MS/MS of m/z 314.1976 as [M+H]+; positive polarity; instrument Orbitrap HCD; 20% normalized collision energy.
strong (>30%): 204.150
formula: C17H23N5O
smiles: CCc1cnc(N2CCC(COc3ccc(C)nn3)CC2)nc1
